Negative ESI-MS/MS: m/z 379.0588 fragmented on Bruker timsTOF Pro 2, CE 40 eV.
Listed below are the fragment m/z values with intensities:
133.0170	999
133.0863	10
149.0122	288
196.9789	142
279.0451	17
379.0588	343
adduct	[M-H]-
neutral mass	380.0654
precursor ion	C14H14F3N2O5S-
fragments	196.9789 C7H3NO4S-; 133.0170 C7H3NO2-
formula	C14H15F3N2O5S
rdbe	7
groups	sulfonamide, benzene ring, piperidine, trifluoromethyl
smiles	O=c1[nH]c2ccc(S(=O)(=O)N3CCCC(OCC(F)(F)F)C3)cc2o1
